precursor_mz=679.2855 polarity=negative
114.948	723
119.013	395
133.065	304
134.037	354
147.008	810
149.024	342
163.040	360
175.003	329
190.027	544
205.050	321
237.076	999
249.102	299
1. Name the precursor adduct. [M+HCOO]-
2. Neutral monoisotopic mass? 634.2890
3. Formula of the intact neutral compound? C35H42N2O9
4. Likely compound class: Alkaloids and derivatives / Yohimbine alkaloids
5. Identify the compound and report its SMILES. C1(OC(=O)C=Cc2cc(OC)c(OC)c(OC)c2)CC2CN3CCc4c([nH]c5cc(OC)ccc45)C3CC2C(C(=O)OC)C1OC
6. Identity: rescinnamine
7. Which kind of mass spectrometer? Orbitrap ID-X
8. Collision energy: 60% (normalized)
